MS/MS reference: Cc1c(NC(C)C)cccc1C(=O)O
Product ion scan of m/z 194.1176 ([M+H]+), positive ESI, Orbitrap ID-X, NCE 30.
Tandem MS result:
41.0384	5
43.0540	8
93.0570	19
108.0805	86
134.0599	7
152.0705	100
194.1178	3
